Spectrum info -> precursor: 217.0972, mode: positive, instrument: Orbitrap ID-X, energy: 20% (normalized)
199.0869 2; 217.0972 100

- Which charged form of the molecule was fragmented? [M+H]+
- Formula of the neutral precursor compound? C12H12N2O2
- What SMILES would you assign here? Cc1cccc(-c2nc(C(=O)O)c(C)[nH]2)c1
